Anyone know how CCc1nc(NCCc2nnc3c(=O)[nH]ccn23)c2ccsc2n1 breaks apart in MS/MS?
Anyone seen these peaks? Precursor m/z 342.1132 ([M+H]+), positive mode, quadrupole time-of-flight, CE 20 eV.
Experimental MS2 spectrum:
# > 30 %
163.0622, 180.0596, 342.1136
# 5–30 %
192.0601
Ion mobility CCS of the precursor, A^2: 185.3
